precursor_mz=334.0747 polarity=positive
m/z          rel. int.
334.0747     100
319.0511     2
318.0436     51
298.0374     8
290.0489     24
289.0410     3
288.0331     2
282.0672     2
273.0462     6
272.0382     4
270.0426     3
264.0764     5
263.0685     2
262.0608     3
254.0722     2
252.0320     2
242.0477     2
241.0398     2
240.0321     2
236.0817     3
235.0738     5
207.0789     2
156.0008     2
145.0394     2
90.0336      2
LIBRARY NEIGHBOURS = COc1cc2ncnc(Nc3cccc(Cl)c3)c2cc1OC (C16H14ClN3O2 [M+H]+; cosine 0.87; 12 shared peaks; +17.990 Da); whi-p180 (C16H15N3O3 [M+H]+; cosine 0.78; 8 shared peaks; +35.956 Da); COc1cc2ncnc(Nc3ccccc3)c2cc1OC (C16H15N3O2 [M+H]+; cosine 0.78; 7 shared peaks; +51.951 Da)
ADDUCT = [M+H]+
FORMULA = C16H13ClFN3O2
CLASS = Organoheterocyclic compounds > Diazanaphthalenes > Benzodiazines
SMILES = COc1cc2c(Nc3ccc(Cl)cc3F)ncnc2cc1OC
INSTRUMENT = Orbitrap ID-X, MSn scans merged into one pseudo-MS2
COLLISION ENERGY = NCE 20/40/60 merged
